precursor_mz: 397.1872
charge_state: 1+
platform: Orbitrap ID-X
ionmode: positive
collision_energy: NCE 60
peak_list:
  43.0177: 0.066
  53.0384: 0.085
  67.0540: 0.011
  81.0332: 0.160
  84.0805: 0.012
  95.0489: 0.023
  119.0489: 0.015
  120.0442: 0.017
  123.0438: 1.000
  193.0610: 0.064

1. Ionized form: [M+H]+
2. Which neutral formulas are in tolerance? C21H24N4O4 (+0.4 ppm), C14H24N10O2S (-1.3 ppm), C11H22F2N10O4 (+1.4 ppm), C14H26F6N4S (+4.3 ppm), C21H27ClF2N2O (+4.9 ppm); 52 CHNOPSFCl formulas within 5 ppm
3. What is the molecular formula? C21H24N4O4
4. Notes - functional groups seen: amide; pyrrolidine; furan; pyrazole
5. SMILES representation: Cc1ccc(-c2cc(C(=O)N(C)C3CCN(C(=O)c4cc(C)oc4C)C3)[nH]n2)o1
